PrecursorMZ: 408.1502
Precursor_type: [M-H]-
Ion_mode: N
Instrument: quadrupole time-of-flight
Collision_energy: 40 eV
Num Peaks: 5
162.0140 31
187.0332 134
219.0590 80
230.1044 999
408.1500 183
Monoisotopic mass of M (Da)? 409.1572
Write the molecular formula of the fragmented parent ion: C21H22N5O2S-
Write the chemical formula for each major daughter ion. 219.0590 C11H11N2OS-, 187.0332 C10H7N2S-
Propose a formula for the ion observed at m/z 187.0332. C10H7N2S-
Interpret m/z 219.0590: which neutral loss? C10H11N3O
What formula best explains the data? C21H23N5O2S
Degree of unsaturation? 13
Structural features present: amide; methoxy; benzene ring; piperidine; thiazole; pyrimidine
Give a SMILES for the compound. COc1ccc(C)cc1-c1csc(NC(=O)C2CCN(c3ncccn3)CC2)n1
